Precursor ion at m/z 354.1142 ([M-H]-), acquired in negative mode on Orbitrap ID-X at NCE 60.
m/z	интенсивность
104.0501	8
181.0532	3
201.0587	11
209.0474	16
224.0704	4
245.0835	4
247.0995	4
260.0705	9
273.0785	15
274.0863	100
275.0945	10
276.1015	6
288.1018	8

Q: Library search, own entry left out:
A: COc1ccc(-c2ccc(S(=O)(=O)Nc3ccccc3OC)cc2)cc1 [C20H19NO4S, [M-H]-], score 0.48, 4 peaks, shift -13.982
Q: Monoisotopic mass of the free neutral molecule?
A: 355.1220
Q: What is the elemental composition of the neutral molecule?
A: C20H18FNO4
Q: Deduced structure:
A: COc1cccc(-c2ccc(NC(=O)C3=C(C(=O)O)CCC3)c(F)c2)c1
Q: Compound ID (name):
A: Vidofludimus
